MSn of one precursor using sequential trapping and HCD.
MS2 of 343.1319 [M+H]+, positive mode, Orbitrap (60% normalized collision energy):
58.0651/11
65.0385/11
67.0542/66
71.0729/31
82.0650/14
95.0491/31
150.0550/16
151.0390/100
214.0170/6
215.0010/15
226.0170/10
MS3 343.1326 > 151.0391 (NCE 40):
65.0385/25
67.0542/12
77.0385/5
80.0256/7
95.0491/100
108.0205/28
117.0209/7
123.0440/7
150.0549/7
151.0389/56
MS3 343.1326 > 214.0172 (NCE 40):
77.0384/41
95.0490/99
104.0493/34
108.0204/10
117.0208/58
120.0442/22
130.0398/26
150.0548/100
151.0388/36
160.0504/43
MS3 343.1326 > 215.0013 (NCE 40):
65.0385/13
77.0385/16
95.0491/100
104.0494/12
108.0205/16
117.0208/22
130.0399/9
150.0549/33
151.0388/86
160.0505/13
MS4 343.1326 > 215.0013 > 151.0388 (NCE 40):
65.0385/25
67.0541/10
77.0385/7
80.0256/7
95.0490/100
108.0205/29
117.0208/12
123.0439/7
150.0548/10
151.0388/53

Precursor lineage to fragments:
C15H23N2O5S+ -(C7H16N2O2S)-> C8H7O3+
C15H23N2O5S+ -(C7H15NO)-> C8H8NO4S+
C15H23N2O5S+ -(C7H16N2)-> C8H7O5S+ -(O2S)-> C8H7O3+
Which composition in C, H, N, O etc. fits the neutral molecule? C15H22N2O5S. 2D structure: COc1ccc(C(=O)O)c(S(=O)(=O)NCC2CC(N(C)C)C2)c1.
